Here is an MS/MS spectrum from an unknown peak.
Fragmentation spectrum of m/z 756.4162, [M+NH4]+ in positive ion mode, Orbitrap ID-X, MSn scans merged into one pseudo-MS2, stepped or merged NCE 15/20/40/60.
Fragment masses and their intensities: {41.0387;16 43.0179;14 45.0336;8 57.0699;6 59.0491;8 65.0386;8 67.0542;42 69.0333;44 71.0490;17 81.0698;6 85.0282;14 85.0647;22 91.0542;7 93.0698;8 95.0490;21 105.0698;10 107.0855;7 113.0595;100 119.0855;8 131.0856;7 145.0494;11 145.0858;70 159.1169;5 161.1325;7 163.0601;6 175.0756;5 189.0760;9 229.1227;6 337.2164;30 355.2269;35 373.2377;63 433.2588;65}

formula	C38H58O14
np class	Terpenoids / Steroids
smiles	COC1CC(OC2CCC3(C)C(CCC4C3CCC3(C)C(C5=CC(=O)OC5)C(OC(C)=O)CC43O)C2)OC(C)C1OC1OC(CO)C(O)C(O)C1O
name	Urechitoxin
main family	Apocynaceae
